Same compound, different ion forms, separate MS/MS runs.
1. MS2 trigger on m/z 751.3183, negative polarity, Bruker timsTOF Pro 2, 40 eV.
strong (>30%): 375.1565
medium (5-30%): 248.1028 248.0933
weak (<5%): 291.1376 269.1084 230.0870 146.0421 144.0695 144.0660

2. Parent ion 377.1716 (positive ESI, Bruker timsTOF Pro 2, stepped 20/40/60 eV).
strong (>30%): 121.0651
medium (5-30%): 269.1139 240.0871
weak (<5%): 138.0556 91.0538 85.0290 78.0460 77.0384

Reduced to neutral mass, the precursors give 376.1628 from 751.3183 as [2M-H]-; 376.1643 from 377.1716 as [M+H]+.
{"formula": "C19H24N2O6", "fragments": "from the [2M-H]- precursor, 375.1565 C19H23N2O6-", "smiles": "COc1ccc(CN2CC(C(=O)N3CCOC(CC(=O)O)C3)CC2=O)cc1"}
